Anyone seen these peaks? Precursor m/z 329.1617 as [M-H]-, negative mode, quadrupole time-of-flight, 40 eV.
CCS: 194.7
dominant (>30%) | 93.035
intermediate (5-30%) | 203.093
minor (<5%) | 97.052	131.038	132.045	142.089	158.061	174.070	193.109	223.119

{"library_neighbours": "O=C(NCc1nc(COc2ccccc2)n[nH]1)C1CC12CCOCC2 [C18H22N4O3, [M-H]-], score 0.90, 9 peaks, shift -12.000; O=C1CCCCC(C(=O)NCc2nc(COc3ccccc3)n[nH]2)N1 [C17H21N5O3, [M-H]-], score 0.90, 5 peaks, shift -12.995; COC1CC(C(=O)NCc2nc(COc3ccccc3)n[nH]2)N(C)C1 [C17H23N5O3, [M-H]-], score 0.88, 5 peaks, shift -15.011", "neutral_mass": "330.1692", "formula": "C17H22N4O3", "precursor_ion": "C17H21N4O3-", "fragments": "203.093 C10H11N4O-; 97.052 C3H5N4-; 93.035 C6H5O-", "smiles": "O=C(CCC1CCCO1)NCc1nc(COc2ccccc2)n[nH]1", "name": "3-(oxolan-2-yl)-N-{[3-(phenoxymethyl)-1H-1,2,4-triazol-5-yl]methyl}propanamide"}
